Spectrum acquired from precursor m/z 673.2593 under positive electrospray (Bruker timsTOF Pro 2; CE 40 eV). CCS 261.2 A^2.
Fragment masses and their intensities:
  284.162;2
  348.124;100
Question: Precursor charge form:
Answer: [2M+Na]+
Question: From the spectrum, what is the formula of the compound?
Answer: C16H23NO4S
Question: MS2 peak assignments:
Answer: 348.124 C16H23NNaO4S+
Question: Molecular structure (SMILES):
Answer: C1N(S(=O)(=O)CC(OC)OC)c2ccccc2C12CCCC2
